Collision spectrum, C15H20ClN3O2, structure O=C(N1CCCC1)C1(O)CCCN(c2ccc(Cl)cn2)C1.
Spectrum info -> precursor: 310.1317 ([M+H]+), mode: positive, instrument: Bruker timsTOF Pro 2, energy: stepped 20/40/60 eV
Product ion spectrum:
{"masses": [98.0609, 111.9960, 141.0223, 155.0382, 193.0537, 211.0641, 221.0485, 239.0592, 310.1322],
 "heights": [7, 10, 60, 8, 10, 100, 12, 38, 69]}
Ion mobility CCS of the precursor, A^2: 169.0
